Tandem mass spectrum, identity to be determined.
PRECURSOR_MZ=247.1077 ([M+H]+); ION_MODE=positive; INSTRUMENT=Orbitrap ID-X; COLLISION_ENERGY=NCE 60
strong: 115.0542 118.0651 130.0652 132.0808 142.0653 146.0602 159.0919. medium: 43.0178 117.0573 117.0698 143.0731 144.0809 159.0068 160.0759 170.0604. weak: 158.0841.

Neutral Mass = 246.1004
Precursor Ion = C13H15N2O3+
Fragments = 159.0919 C10H11N2+, 142.0653 C10H8N+, 132.0808 C9H10N+, 130.0652 C9H8N+, 118.0651 C8H8N+
Diagnostic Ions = 159.0919 = tryptophan immonium, 130.0652 = indolylmethyl (quinolinium)
Formula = C13H14N2O3
Rdbe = 8
Class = Amino acids, peptides, and analogues
Groups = carboxylic acid; amide; benzene ring; indole
Smiles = CC(=O)NC(Cc1c[nH]c2ccccc12)C(=O)O
Name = N-Acetyl-L-tryptophan
